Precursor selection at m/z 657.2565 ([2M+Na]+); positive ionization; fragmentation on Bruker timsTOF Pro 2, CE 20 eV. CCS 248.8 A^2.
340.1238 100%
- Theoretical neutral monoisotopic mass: 317.1340
- Formula: C17H17F2N3O
